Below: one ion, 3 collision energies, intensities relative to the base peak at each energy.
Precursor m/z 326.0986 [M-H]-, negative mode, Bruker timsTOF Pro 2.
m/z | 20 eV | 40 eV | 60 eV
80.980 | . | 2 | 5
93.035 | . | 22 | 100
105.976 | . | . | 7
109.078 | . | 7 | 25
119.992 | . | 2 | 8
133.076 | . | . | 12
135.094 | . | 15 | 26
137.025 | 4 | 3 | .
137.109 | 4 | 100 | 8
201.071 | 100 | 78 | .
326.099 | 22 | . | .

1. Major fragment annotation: 137.109 C8H13N2-; 93.035 C6H5O-
2. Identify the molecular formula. C14H18FN3O3S
3. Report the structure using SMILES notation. CCc1nn(C)c(CC)c1S(=O)(=O)Nc1cc(F)ccc1O
